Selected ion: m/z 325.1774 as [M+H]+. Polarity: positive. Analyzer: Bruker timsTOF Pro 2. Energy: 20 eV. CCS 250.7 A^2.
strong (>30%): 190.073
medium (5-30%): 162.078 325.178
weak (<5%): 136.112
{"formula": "C17H20N6O", "smiles": "CN(CCc1ccccc1)C(=O)CN(C)c1ncnc2nc[nH]c12"}
